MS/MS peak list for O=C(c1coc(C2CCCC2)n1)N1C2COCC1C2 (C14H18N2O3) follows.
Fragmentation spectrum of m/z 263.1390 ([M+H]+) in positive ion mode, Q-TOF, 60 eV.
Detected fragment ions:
[70.0290 / 0.09, 77.0393 / 0.37, 79.0547 / 0.82, 80.0504 / 0.44, 81.0703 / 0.46, 82.0650 / 0.10, 93.0575 / 0.11, 95.0249 / 0.23, 96.0088 / 1.00, 106.0659 / 0.23, 136.0766 / 0.79, 164.0727 / 0.17]
Ion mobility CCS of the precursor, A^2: 162.2
